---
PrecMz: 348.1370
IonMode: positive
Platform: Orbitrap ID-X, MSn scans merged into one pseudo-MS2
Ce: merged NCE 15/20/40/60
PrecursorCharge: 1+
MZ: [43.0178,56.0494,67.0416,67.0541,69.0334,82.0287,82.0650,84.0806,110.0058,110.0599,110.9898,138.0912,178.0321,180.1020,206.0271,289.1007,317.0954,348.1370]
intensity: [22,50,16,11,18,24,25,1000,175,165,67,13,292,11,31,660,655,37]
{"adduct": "[M+H]+", "neutral_mass": "347.1304", "formula": "C17H21N3O3S", "diagnostic_ions": "84.0806 = tetrahydropyridinium (piperidine type)", "smiles": "CNC(=O)C1CCCCN1C(=O)Cc1nc(-c2ccsc2)oc1C"}
